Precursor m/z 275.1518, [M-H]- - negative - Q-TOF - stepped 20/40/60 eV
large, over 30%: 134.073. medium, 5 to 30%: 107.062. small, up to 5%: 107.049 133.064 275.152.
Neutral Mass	276.1586
Precursor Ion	C14H19N4O2-
Fragments	134.073 C7H8N3-; 107.062 C6H7N2-
Formula	C14H20N4O2
Rdbe	7
Groups	methoxy; urea; pyrimidine
Smiles	COC1(CNC(=O)Nc2cnc(C3CC3)nc2)CCC1
Name	1-(2-cyclopropylpyrimidin-5-yl)-3-[(1-methoxycyclobutyl)methyl]urea
